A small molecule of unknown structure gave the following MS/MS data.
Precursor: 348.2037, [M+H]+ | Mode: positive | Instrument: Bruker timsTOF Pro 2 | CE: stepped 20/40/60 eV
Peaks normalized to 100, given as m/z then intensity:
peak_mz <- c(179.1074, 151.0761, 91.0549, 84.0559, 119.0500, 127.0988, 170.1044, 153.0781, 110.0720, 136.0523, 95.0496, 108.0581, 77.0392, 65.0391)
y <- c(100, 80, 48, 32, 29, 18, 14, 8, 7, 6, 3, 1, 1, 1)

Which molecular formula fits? C17H25N5O3. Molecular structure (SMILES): C(C)(NC(=O)NC(C)c1ccc(OCC)c(OC)c1)c1nncn1C.
